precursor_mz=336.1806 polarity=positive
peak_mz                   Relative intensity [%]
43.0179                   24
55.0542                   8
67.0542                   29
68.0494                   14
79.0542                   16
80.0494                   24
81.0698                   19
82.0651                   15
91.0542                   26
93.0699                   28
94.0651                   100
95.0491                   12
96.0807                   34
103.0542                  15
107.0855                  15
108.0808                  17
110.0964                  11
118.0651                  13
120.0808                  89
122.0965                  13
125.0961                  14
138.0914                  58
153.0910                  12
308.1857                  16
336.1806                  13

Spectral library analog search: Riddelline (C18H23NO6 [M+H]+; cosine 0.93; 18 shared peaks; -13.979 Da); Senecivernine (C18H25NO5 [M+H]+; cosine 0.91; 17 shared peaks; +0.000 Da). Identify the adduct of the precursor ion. [M+H]+. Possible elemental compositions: C18H25NO5 (+0.2 ppm), C13H26ClN5O3 (+2.7 ppm), C13H25F4NO4 (+4.0 ppm), C19H26FNOS (+4.2 ppm), C11H23ClFN9 (-4.7 ppm); 14 CHNOPSFCl formulas within 5 ppm. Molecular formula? C18H25NO5. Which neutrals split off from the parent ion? CO (carbon monoxide) to 308.1857. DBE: 7. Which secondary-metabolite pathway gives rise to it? Alkaloids / Ornithine alkaloids. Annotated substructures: lactone; alcohol; tertiary amine; pyrrolidine. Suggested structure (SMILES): CC=C1CC(C)C(C)(O)C(=O)OCC2=CCN3CCC(OC1=O)C23. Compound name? Senecionine. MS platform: Orbitrap ID-X. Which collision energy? 60% (normalized).
